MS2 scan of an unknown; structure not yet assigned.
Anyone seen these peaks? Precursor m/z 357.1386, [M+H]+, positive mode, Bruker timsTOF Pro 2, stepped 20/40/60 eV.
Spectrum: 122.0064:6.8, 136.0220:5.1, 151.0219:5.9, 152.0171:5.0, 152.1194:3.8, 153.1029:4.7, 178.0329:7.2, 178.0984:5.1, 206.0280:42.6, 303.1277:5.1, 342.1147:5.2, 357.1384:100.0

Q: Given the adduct [M+H]+, what is the neutral mass? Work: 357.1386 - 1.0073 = 356.1313 Da.
Even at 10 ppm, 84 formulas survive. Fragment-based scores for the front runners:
C15H21FN4O3S -1.4 ppm, 100%
C18H20N4O2S +1.8 ppm, 100%
C16H25N2O3PS -2.9 ppm, 100%
C17H25ClN2O2S -3.4 ppm, 89%
C13H21ClN8S +4.2 ppm, 95%
Result: C18H20N4O2S (+1.8 ppm, RDBE 11). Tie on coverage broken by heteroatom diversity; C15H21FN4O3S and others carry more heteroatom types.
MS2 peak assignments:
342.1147 C17H18N4O2S+, loss of a methyl radical (CH3)
206.0280 C10H8NO2S+, loss of C8H13N3
178.0329 C9H8NOS+, loss of C9H13N3O
151.0219 C8H7OS+, loss of C10H14N4O
122.0064 C6H4NS+, loss of C12H17N3O2
Formula C18H20N4O2S - structure C(=O)(Nc1cnc(C(C)(C)C)nc1)c1ccc2c(c1)NC(=O)CCS2.
